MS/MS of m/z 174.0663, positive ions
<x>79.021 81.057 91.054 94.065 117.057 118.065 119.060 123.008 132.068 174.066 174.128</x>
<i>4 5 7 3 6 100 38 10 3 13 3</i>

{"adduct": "[M+H-H2O]+", "neutral_mass": "191.0695", "formula": "C9H9N3O2", "precursor_ion": "C9H8N3O+", "fragments": "81.057 C5H7N+", "smiles": "Cn1ccc(-c2cc(C(=O)O)[nH]n2)c1", "instrument": "Orbitrap ID-X", "collision_energy": "NCE 20"}
